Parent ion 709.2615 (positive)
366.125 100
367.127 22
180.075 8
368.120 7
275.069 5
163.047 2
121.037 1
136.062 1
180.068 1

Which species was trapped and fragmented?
[2M+Na]+
Predicted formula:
C18H21N3O2S
Common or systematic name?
2-(2-oxo-1,3-diazinan-1-yl)-N-[2-phenyl-1-(thiophen-2-yl)ethyl]acetamide
Candidate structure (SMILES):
O=C(CN1CCCNC1=O)NC(Cc1ccccc1)c1cccs1
Instrument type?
Bruker timsTOF Pro 2
Which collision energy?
60 eV
Collision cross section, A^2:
258.2
